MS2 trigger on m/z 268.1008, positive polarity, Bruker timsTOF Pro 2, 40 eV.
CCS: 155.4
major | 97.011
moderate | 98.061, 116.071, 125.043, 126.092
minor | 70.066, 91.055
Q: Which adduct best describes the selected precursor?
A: [M+H]+
Q: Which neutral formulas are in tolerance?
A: C13H17NO3S (+2.3 ppm), C8H12F3N5O2 (-2.9 ppm), C9H16F2N3O2P (-4.9 ppm), C8H18ClN5OS (+5.5 ppm), C12H20Cl2FN (-8.1 ppm); 16 CHNOPSFCl formulas within 10 ppm
Q: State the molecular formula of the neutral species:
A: C13H17NO3S
Q: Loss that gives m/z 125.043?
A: C6H9NO3
Q: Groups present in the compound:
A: carboxylic acid; amide; pyrrolidine; thiophene
Q: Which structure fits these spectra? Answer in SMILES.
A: CC(Cc1cccs1)C(=O)N1CCC(C(=O)O)C1
